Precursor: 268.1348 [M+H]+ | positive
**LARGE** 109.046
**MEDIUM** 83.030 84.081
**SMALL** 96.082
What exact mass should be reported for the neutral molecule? 267.1271. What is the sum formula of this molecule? C14H18FNO3. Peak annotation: 109.046 C7H6F+; 84.081 C5H10N+. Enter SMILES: O=C(CO)N1CCCC(OCc2ccccc2F)C1. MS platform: Bruker timsTOF Pro 2. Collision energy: 40 eV. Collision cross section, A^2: 156.1.
